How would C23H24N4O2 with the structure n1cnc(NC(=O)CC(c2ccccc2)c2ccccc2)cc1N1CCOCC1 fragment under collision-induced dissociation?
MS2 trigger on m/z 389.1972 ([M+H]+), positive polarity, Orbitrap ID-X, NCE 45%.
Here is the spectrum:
181.1080 100
167.0851 38
389.1969 7
191.0852 5
295.1077 2
